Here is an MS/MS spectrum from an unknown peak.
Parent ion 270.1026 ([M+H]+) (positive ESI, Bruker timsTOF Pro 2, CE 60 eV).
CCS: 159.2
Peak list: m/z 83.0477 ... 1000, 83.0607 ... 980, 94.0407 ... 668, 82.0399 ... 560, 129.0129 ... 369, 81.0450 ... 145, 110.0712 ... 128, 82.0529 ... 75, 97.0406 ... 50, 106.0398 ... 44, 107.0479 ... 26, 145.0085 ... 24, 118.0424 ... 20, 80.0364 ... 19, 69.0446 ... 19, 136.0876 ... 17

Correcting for [M+H]+, the parent compound comes out at 270.1026 - 1.0073 = 269.0953 Da.
Formula: C10H15N5O2S, +2.5 ppm, RDBE 6 (one of 19 candidates at 10 ppm).
Peak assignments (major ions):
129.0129 C4H5N2OS+, loss of C6H11N3O
110.0712 C5H8N3+, loss of C5H8N2O2S
83.0607 C4H7N2+, loss of C6H9N3O2S
82.0399 C3H4N3+, loss of C7H12N2O2S
81.0450 C4H5N2+, loss of C6H11N3O2S
We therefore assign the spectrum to CC(C)n1ccc(NS(=O)(=O)c2cnn(C)c2)n1, a compound of formula C10H15N5O2S.
